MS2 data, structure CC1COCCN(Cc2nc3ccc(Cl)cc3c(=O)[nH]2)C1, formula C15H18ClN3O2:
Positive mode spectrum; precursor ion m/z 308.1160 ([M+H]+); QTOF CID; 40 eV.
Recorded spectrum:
70.065 35 C4H8N+
71.073 29 C4H9N+
72.081 230 C4H10N+
85.065 20 C5H9O+
86.060 53 C4H8NO+
98.097 34 C6H12N+
99.068 25 C5H9NO+
128.108 999 C7H14NO+
